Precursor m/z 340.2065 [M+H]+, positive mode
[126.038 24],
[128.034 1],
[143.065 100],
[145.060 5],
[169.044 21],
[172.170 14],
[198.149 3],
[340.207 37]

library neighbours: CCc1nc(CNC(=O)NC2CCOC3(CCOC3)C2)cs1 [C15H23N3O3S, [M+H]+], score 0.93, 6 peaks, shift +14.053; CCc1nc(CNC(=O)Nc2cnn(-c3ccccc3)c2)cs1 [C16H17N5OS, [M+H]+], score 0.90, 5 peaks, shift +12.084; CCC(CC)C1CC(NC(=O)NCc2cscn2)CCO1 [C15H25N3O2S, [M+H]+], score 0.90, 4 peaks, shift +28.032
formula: C17H29N3O2S
fragments: 198.149 C11H20NO2+; 172.170 C10H22NO+; 169.044 C7H9N2OS+; 143.065 C6H11N2S+; 126.038 C6H8NS+
smiles: CCc1nc(CNC(=O)NCC2CCCOC2C(C)(C)C)cs1
name: 1-[(2-tert-butyloxan-3-yl)methyl]-3-[(2-ethyl-1,3-thiazol-4-yl)methyl]urea
instrument: Bruker timsTOF Pro 2
collision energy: 20 eV
ccs: 187.5
